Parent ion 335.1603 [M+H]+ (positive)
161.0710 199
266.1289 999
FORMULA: C18H18N6O
PRECURSOR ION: C18H19N6O+
FRAGMENTS: 266.1289 C16H16N3O+, 161.0710 C9H9N2O+
GROUPS: amide; benzene ring; pyrimidine
SMILES: Cc1ncc(C(=O)Nc2ccc(Cn3cncn3)cc2)c(C2CC2)n1
INSTRUMENT: Orbitrap ID-X
COLLISION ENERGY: NCE 15%
